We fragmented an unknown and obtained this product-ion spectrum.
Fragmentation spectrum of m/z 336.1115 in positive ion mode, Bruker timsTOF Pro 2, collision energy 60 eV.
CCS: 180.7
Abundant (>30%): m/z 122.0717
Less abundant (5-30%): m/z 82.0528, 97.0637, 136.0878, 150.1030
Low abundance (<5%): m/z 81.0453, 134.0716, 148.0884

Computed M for [M+NH4]+: 336.1115 - 18.0338 = 318.0777
Candidates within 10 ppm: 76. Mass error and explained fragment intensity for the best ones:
C15H7FN8 -0.3 ppm, 100%
C11H12F2N4O5 +0.3 ppm, 100%
C17H10F4N2 -1.1 ppm, 100%
C12H13F3N4OS +4.6 ppm, 100%
C22H10N2O -5.2 ppm, 100%
Explained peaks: C12H13F3N4OS ties C15H7FN8. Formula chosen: C12H13F3N4OS (+4.6 ppm, RDBE 7).
MS2 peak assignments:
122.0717 C6H8N3+, loss of C6H9F3N2OS
82.0528 C4H6N2+, loss of C8H11F3N3OS
81.0453 C4H5N2+, loss of C8H12F3N3OS
Fragments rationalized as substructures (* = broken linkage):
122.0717 *Cn1ccnc1CN(*)C
ID: Cc1ncsc1C(=O)N(C)Cc1nccn1CC(F)(F)F  FORMULA: C12H13F3N4OS
